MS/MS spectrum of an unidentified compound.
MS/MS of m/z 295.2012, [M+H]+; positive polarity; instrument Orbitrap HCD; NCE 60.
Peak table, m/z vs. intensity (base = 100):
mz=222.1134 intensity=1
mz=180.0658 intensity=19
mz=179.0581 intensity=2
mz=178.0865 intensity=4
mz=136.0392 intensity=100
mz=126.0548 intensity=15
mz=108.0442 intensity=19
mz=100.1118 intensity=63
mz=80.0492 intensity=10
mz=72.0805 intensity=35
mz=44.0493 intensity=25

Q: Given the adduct [M+H]+, what is the neutral mass? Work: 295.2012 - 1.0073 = 294.1939 Da.
Against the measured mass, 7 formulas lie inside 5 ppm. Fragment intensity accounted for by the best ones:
C16H26N2O3 -1.4 ppm, 100%
C11H27ClN6O +1.5 ppm, 77%
C9H26N8OS -3.8 ppm, 51%
In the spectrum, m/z 180.0658 is attributed to C9H10NO3+ from C16H26N2O3, which C11H27ClN6O cannot reproduce.
We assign C16H26N2O3, which fits the MS/MS peaks best (-1.4 ppm; RDBE = 5).
Consistent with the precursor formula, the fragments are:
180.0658 C9H10NO3+, loss of C7H17N
136.0392 C7H6NO2+, loss of C9H21NO
100.1118 C6H14N+, loss of C10H13NO3
72.0805 C4H10N+, loss of C12H17NO3
44.0493 C2H6N+, loss of C14H21NO3
Interpreted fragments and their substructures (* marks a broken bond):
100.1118 *CCN(CC)CC
72.0805 *N(CC)CC
Identification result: proparacaine (C16H26N2O3) with SMILES CCN(CC)CCOC(=O)c1ccc(OCCC)c(N)c1.
Which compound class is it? Benzene and substituted derivatives / Benzoic acids and derivatives
